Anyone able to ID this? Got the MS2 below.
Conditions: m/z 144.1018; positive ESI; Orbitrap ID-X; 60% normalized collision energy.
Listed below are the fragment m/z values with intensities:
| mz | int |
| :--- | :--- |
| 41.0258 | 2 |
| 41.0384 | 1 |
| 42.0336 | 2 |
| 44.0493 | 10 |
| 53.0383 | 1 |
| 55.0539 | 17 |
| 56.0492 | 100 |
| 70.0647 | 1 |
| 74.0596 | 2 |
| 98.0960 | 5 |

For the [M+H]+ case the neutral comes to 144.1018 - 1.0073 = 143.0945 Da.
With 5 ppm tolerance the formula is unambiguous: C7H13NO2 (-0.7 ppm, RDBE 2).
Main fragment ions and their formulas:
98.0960 C6H12N+, loss of formic acid (or H2O + CO) (CH2O2)
56.0492 C3H6N+, loss of C4H8O2
55.0539 C4H7+, loss of C3H7NO2
44.0493 C2H6N+, loss of C5H8O2
Cleavage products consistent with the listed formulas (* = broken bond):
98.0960 *C(C)N1CC(C)C1
56.0492 *C1CN(*)C1
55.0539 *CC(C)C*
Compound: CC1CN(C(C)C(=O)O)C1; Formula: C7H13NO2
